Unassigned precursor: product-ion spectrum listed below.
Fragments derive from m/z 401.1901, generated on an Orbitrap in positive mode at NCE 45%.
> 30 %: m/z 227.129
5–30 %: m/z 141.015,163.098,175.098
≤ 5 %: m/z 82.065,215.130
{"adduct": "[M+H]+", "formula": "C20H22F2N6O", "groups": "amide; primary amine; benzene ring; pyrrolidine; pyrimidine; aryl fluoride", "smiles": "CCc1c[nH]c2ncnc(N3CCC(N)(CNC(=O)c4ccc(F)cc4F)C3)c12"}
